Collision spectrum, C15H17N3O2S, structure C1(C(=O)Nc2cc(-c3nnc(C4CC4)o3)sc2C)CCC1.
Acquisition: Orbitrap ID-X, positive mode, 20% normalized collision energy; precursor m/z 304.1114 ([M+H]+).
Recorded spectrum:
strong (>30%): 69.0334 [C4H5O+] 222.0698 [C10H12N3OS+]
medium (5-30%): 236.0855 [C11H14N3OS+] 55.0543 [C4H7+] 154.0434 [C6H8N3S+]
weak (<5%): 304.1118 [C15H18N3O2S+] 83.0491 [C5H7O+]
